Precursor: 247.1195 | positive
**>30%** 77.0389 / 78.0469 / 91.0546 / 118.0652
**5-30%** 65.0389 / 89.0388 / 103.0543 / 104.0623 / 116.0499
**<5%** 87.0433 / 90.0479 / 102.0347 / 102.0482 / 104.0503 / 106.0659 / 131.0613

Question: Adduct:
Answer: [M+H]+
Question: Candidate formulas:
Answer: C12H14N4O2 (+2.2 ppm), C11H19ClN2O2 (-5.2 ppm), C7H15ClN8 (+5.7 ppm), C7H14F4N4O (+7.5 ppm); 11 CHNOPSFCl formulas within 10 ppm
Question: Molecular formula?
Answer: C12H14N4O2
Question: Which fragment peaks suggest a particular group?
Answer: 77.0389 = phenyl
Question: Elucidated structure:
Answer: COC(=O)CCn1nnc(-c2ccc(C)cc2)n1
Question: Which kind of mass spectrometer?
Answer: Bruker timsTOF Pro 2
Question: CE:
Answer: 60 eV
Question: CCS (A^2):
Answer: 156.1
